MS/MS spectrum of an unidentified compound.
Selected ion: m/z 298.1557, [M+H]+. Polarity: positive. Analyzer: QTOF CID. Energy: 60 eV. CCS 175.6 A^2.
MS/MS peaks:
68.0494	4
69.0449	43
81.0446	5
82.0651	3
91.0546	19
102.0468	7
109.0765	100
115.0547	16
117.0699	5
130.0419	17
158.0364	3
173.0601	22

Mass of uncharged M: 297.1477
Any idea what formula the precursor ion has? C17H20N3O2+
Which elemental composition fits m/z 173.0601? C11H9O2+
Which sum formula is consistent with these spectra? C17H19N3O2
Total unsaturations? 10
What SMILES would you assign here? CCc1ccc2occ(C(=O)NC(C)(C)c3ncc[nH]3)c2c1
